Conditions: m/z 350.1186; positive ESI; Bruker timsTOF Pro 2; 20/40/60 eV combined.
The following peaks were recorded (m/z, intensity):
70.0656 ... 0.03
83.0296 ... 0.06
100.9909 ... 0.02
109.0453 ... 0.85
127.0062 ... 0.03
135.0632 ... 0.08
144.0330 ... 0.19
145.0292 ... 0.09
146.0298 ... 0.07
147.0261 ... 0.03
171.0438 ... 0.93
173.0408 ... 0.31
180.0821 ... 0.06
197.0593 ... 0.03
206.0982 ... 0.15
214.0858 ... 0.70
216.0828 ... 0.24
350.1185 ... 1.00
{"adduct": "[M+H]+", "neutral_mass": "349.1106", "fragments": "214.0858 C8H13ClN5+, 206.0982 C12H13FNO+, 197.0593 C8H10ClN4+, 180.0821 C10H11FNO+, 109.0453 C7H6F+", "diagnostic_ions": "109.0453 = fluorobenzyl", "formula": "C16H17ClFN5O", "rdbe": "10", "smiles": "C1CN(c2ncnc(N)c2Cl)CCN1C(=O)Cc1ccccc1F"}
